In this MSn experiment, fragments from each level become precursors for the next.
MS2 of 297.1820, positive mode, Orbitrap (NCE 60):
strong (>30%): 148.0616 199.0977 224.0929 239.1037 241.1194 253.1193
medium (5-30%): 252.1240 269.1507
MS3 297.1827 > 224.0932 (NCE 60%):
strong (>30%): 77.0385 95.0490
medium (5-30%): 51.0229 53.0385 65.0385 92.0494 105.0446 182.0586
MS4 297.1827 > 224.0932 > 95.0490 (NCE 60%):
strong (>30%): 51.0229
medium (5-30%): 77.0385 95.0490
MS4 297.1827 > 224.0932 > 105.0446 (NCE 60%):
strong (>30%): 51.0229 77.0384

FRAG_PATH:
C16H21N6+ -(C4H11N)-> C12H10N5+
Adduct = [M+H]+
Formula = C16H20N6
Smiles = CCN(CC)c1nc(Nc2ccccc2)c2cnn(C)c2n1
